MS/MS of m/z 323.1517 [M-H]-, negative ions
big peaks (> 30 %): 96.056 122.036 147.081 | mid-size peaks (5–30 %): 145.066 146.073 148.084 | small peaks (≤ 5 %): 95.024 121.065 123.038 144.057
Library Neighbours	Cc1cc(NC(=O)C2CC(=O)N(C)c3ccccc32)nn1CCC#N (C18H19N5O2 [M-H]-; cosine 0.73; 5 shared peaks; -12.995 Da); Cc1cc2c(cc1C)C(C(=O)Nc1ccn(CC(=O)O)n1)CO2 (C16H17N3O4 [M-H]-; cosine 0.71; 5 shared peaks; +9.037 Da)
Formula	C18H20N4O2
Fragments	147.081 C10H11O-; 146.073 C8H8N3-; 145.066 C10H9O-; 122.036 C5H4N3O-; 96.056 C4H6N3-
Smiles	Cc1cc(NC(=O)C2Cc3cc(C)c(C)cc3O2)n(CCC#N)n1
Name	N-[1-(2-cyanoethyl)-3-methyl-1H-pyrazol-5-yl]-5,6-dimethyl-2,3-dihydro-1-benzofuran-2-carboxamide
Instrument	Bruker timsTOF Pro 2
Collision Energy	60 eV
Ccs	193.4
